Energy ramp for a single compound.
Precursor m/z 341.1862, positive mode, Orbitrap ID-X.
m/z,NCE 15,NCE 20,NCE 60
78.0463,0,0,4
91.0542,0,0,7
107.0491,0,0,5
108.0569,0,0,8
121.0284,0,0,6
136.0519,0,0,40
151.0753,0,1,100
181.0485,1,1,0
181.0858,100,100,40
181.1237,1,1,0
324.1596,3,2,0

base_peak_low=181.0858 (C10H13O3+); base_peak_high=151.0753 (C9H11O2+)
ADDUCT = [M+H]+
FRAGMENTS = 181.0858 C10H13O3+, 151.0753 C9H11O2+, 136.0519 C8H8O2+
FORMULA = C20H24N2O3
SMILES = COc1cc(OC)c(OC)cc1CNCCc1c[nH]c2ccccc12
NAME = 2-(1H-indol-3-yl)-N-(2,4,5-trimethoxybenzyl)ethanamine
